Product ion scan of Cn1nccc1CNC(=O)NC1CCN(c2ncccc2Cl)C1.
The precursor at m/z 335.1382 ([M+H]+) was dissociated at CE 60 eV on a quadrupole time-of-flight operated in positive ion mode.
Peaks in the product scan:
95.061	100	C5H7N2+
111.995	37	C5H3ClN+
141.022	21	C6H6ClN2+
166.029	18
153.021	16	C7H6ClN2+
181.053	15	C9H10ClN2+
179.038	7	C9H8ClN2+
Ion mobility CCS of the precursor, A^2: 174.0
